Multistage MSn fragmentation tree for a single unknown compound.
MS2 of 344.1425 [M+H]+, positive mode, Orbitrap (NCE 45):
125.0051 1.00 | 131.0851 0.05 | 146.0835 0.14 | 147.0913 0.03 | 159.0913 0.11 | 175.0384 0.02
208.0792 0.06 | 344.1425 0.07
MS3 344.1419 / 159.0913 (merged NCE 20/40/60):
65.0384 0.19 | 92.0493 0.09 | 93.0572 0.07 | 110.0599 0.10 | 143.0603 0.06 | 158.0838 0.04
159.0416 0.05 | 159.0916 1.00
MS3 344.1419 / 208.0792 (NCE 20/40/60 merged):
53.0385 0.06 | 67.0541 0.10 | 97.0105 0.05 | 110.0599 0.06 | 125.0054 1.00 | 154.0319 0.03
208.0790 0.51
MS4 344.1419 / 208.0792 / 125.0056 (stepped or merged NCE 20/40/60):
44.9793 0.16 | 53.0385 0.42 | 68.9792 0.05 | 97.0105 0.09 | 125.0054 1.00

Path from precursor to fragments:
C18H22N3O2S+, minus C8H11NO2S gives C10H11N2+
C18H22N3O2S+, minus C7H8N2O gives C11H14NOS+, minus C5H9N gives C6H5OS+
1. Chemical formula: C18H21N3O2S
2. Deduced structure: c1c(C)csc1C(=O)N1CCC(COc2ccc(C3CC3)nn2)C1
